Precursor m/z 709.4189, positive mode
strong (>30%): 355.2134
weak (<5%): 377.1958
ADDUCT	[2M+H]+
NEUTRAL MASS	354.2056
FORMULA	C20H26N4O2
PRECURSOR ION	C40H53N8O4+
FRAGMENTS	355.2134 C20H27N4O2+
INSTRUMENT	Bruker timsTOF Pro 2
COLLISION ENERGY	20 eV
CCS	260.6
